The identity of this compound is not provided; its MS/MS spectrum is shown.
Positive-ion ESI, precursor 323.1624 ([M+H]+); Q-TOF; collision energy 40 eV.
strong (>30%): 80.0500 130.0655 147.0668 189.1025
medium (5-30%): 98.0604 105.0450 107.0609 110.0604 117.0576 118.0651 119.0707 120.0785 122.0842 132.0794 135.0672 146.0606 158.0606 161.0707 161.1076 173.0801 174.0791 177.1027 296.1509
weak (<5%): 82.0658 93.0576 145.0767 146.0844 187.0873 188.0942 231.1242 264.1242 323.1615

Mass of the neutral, [M+H]+ basis: 323.1624 - 1.0073 = 322.1551 Da
How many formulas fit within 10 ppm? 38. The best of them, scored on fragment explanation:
C14H19FN6O2 -0.7 ppm, 90%
C15H23N4O2P -2.3 ppm, 89%
C17H18N6O +2.8 ppm, 90%
C16H23ClN4O -2.8 ppm, 89%
Tied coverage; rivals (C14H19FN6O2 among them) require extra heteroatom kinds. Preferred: C17H18N6O, +2.8 ppm, RDBE 12.
Going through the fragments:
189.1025 C11H13N2O+, loss of C6H6N4
177.1027 C10H13N2O+, loss of C7H6N4
161.1076 C10H13N2+, loss of C7H6N4O
147.0668 C7H7N4+, loss of C10H12N2O
146.0606 C9H8NO+, loss of C8H11N5
132.0794 C9H10N+, loss of C8H9N5O
130.0655 C9H8N+, loss of C8H11N5O
110.0604 C6H8NO+, loss of C11H11N5
80.0500 C5H6N+, loss of C12H13N5O
These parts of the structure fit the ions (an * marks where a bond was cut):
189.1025 *CC1CC(=O)N(C)C1c1ccncc1
177.1027 *C1CC(=O)N(C)C1c1ccncc1
147.0668 *CNc1nc(C)cc(C#N)n1
110.0604 *CC1CC(=O)N(C)C1*
Match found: C17H18N6O / Cc1cc(C#N)nc(NCC2CC(=O)N(C)C2c2ccncc2)n1
